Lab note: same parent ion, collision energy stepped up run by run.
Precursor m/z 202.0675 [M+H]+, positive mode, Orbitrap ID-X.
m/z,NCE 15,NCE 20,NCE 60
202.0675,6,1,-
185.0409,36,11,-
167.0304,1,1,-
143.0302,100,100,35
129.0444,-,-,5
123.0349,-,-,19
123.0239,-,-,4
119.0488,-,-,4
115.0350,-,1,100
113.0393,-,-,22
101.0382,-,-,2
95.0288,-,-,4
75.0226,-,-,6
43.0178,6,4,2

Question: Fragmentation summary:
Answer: 185.0409 C9H7F2O2+; 115.0350 C6H5F2+
Question: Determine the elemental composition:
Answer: C9H9F2NO2
Question: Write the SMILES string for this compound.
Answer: NC(CC(=O)O)c1ccc(F)cc1F
